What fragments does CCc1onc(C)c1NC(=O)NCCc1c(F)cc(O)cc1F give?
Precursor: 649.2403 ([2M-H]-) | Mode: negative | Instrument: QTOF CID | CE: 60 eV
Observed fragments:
Tall, > 30 % at m/z 152.0523, 172.0584 [C8H8F2NO-].
Medium, 5–30 % at m/z 127.0514 [C5H7N2O2-], 198.0371 [C9H6F2NO2-], 324.1170 [C15H16F2N3O3-].
Short, ≤ 5 % at m/z 150.0368.
